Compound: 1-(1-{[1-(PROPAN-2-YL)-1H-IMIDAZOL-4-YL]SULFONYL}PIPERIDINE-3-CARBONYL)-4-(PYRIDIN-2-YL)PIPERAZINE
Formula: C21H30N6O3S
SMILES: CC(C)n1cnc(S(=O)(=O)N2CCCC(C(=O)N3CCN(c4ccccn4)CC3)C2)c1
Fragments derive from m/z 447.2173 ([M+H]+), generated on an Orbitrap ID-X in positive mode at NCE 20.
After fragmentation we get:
	164.1181 = 34
	284.1064 = 344
	447.2168 = 1000
